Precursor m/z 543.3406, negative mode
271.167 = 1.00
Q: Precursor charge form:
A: [2M-H]-
Q: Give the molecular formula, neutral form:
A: C13H24N2O4
Q: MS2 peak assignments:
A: 271.167 C13H23N2O4-
Q: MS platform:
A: Bruker timsTOF Pro 2
Q: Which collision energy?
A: 20 eV
Q: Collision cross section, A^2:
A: 239.3
